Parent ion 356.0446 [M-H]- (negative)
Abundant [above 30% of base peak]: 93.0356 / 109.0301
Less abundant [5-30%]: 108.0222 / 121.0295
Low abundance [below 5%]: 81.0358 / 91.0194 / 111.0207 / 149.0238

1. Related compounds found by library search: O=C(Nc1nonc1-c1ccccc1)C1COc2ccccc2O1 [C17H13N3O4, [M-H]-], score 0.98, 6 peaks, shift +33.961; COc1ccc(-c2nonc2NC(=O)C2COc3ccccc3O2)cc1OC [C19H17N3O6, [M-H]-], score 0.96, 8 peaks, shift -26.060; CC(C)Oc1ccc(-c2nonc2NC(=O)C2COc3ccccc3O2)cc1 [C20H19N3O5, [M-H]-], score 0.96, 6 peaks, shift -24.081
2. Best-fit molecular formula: C17H12ClN3O4
3. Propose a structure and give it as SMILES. O=C(Nc1nonc1-c1ccc(Cl)cc1)C1COc2ccccc2O1
4. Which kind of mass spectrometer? Bruker timsTOF Pro 2
5. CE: 60 eV
6. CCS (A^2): 180.1
